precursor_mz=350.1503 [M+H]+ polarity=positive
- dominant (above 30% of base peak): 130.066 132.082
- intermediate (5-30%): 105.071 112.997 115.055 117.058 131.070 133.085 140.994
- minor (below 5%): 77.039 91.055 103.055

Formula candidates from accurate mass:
C20H19N3O3 (+1.1 ppm), C14H24ClN3O5 (+7.4 ppm), C15H25F2N3S2 (-7.9 ppm); 65 CHNOPSFCl formulas within 10 ppm
Which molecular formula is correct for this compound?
C20H19N3O3
Known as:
1-{3-[3-(3-methoxyphenyl)-1,2,4-oxadiazol-5-yl]-1,2,3,4-tetrahydroisoquinolin-2-yl}ethan-1-one
Output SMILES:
COc1cccc(-c2noc(C3Cc4ccccc4CN3C(C)=O)n2)c1
Instrument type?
Bruker timsTOF Pro 2
CE:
60 eV
CCS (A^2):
183.8
